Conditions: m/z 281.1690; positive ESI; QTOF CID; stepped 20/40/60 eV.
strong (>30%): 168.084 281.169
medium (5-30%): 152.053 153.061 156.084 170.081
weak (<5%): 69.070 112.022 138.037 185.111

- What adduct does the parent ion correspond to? [M+H]+
- Deduce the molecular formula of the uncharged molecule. C15H24N2OS
- Best-matching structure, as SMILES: CC(C)(C)c1csc(CCNC(=O)C2CCCC2)n1
